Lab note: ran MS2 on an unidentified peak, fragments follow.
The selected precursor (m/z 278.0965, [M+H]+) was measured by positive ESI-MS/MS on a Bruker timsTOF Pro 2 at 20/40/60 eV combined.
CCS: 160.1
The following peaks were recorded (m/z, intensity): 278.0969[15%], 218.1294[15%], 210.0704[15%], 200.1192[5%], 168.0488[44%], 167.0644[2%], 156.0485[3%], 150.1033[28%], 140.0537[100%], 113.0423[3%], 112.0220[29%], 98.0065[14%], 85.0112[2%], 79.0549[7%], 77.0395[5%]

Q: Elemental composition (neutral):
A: C13H15N3O2S
Q: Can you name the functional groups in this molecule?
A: thiazole
Q: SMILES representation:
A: O=c1sc2c(n1Cc1noc(C3CC3)n1)CCCC2
